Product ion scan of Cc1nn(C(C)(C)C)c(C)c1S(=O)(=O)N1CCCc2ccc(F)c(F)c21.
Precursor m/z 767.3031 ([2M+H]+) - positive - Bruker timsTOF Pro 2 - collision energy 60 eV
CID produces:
# ProductMz	Int. (%)
159.022	39
168.060	8
169.068	50
269.138	2
328.092	100
Ion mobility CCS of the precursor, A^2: 266.1
